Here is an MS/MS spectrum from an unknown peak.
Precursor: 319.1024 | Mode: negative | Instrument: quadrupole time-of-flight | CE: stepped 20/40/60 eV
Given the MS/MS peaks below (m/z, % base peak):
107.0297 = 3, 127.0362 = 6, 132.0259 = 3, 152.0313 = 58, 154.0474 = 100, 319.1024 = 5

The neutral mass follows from [M-H]- as 319.1024 + 1.0073 = 320.1097 Da.
Taking C15H14F2N4O2 from the 58 candidates at 10 ppm (+3.7 ppm error, RDBE 10).
Interpretation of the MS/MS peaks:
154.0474 C8H6F2N-, loss of C7H7N3O2
152.0313 C8H4F2N-, loss of C7H9N3O2
127.0362 C7H5F2-, loss of C8H8N4O2
Record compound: 2-(4,6-difluoro-2,3-dihydro-1H-indol-1-yl)-N-(1,5-dimethyl-1H-pyrazol-3-yl)-2-oxoacetamide [C15H14F2N4O2] Cc1cc(NC(=O)C(=O)N2CCc3c(F)cc(F)cc32)nn1C
